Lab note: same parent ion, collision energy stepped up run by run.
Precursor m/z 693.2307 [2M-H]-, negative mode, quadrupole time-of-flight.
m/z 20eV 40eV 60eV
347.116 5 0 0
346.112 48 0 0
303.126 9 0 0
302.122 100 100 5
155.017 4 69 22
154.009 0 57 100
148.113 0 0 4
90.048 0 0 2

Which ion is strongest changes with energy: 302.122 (C17H20NO2S-) at the low end, 154.009 (C7H6O2S-) at the high end.
- Base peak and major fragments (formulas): 346.112 C18H20NO4S-; 302.122 C17H20NO2S-; 155.017 C7H7O2S-; 154.009 C7H6O2S-
- Empirical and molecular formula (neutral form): C18H21NO4S
- Which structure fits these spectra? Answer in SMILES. CC(C)c1ccc(N(C)S(=O)(=O)c2cccc(CC(=O)O)c2)cc1
